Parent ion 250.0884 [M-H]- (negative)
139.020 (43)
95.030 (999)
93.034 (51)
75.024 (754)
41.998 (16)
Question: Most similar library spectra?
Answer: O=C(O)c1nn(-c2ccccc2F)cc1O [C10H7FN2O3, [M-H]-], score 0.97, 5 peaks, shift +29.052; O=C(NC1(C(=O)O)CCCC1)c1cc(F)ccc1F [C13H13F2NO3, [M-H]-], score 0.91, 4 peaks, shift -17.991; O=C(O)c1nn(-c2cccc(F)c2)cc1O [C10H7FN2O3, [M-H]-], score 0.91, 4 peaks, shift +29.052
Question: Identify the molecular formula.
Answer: C13H14FNO3
Question: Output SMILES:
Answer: O=C(O)C1CCCN(C(=O)c2ccccc2F)C1
Question: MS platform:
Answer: Orbitrap ID-X
Question: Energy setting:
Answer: 60% (normalized)
